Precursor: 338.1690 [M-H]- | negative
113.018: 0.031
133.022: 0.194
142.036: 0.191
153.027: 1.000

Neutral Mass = 339.1758
Candidate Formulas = C19H27ClFNO (-0.7 ppm), C17H23F2N3O2 (+1.3 ppm), C22H26ClN (+2.7 ppm), C20H22FN3O (+4.7 ppm), C10H20F3N9O (+5.9 ppm); 32 CHNOPSFCl formulas within 10 ppm
Formula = C17H23F2N3O2
Fragments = 153.027 C7H3F2N2-; 142.036 C6H4F2N2-
Groups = amide; aniline nitrogen; benzene ring; aryl fluoride
Smiles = CC(=O)Nc1cc(F)c(F)cc1NCC(=O)NC1CCC(C)CC1
Instrument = Bruker timsTOF Pro 2
Collision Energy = 60 eV
Ccs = 189.8
